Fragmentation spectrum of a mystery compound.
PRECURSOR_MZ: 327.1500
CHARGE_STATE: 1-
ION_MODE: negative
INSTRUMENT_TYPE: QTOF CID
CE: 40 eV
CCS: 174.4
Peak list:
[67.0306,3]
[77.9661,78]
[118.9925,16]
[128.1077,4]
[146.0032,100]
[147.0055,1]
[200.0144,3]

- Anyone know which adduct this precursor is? [M-H]-
- What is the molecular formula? C14H24N4O3S
- Detected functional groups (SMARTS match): amide; sulfonamide; pyrazole
- Putative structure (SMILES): c1c(S(N)(=O)=O)cnn1CCC(=O)N(CCC(C)C)C1CC1
